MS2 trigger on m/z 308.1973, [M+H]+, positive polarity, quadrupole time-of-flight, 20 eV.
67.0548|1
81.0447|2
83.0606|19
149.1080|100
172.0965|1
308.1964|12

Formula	C16H25N3O3
Smiles	COCC1(C(=O)O)CCCN1Cc1ccnn1C1CCCC1
